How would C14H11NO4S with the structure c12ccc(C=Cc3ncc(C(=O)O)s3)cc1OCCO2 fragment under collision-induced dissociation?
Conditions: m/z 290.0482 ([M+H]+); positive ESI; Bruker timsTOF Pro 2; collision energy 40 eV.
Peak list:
MZ | Rel. Int. % | label
----- | ----- | -----
160.0225 | 4 | 
162.0378 | 24 | 
173.0306 | 10 | C10H7NS+
174.0372 | 10 | C10H8NS+
188.0163 | 10 | C10H6NOS+
190.0324 | 34 | C10H8NOS+
202.0323 | 4 | C11H8NOS+
205.0332 | 5 | 
206.0273 | 43 | 
208.0227 | 3 | C13H6NS+
216.0115 | 3 | C11H6NO2S+
217.0211 | 5 | C11H7NO2S+
218.0276 | 12 | C11H8NO2S+
218.9990 | 5 | 
234.0223 | 100 | C11H8NO3S+
236.0181 | 7 | C14H6NOS+
244.0433 | 8 | C13H10NO2S+
246.0587 | 5 | C13H12NO2S+
262.0177 | 5 | C12H8NO4S+
290.0478 | 22 | C14H12NO4S+
Ion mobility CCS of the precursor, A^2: 167.7
